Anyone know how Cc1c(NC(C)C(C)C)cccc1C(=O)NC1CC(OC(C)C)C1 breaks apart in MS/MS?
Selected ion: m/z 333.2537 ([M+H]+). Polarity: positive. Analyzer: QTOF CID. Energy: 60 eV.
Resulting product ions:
**Large** 146.0972 [C10H12N+] 118.0658 [C8H8N+] 108.0814 [C7H10N+] 106.0657 [C7H8N+] 93.0579 [C6H7N+] 79.0552 [C6H7+] 77.0395 [C6H5+]
**Medium** 91.0548 [C7H7+]
Collision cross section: 196.3
